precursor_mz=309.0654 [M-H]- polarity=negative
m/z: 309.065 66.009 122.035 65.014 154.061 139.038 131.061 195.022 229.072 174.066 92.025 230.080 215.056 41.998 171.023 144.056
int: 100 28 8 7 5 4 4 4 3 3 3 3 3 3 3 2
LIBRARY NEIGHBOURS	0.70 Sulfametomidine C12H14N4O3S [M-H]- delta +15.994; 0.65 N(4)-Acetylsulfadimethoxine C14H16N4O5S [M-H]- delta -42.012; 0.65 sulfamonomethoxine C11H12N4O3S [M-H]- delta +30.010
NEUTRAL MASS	310.0736
FORMULA	C12H14N4O4S
FRAGMENTS	154.061 C6H8N3O2-; 139.038 C5H5N3O2-; 122.035 C5H4N3O-
CLASS	Benzenesulfonamides
SMILES	COc1cc(NS(=O)(=O)c2ccc(N)cc2)nc(OC)n1
NAME	sulfadimethoxine
INSTRUMENT	Orbitrap ID-X
COLLISION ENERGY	merged NCE 20/45/60
